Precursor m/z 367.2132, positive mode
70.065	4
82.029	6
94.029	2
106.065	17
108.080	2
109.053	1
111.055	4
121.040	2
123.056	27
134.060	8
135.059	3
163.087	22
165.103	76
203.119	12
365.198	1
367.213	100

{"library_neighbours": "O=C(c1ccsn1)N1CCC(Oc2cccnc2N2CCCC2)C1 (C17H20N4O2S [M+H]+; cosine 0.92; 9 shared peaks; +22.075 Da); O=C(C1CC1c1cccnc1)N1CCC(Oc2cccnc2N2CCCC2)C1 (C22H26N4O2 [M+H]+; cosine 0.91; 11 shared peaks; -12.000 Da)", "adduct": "[M+H]+", "formula": "C21H26N4O2", "fragments": "203.119 C12H15N2O+, 165.103 C9H13N2O+, 163.087 C9H11N2O+, 123.056 C6H7N2O+, 106.065 C7H8N+", "groups": "amide, pyridine, pyrrolidine", "smiles": "c1cncc(C(C)C(=O)N2CCC(Oc3cccnc3N3CCCC3)C2)c1", "instrument": "Bruker timsTOF Pro 2", "collision_energy": "20/40/60 eV combined", "ccs": "180.1"}
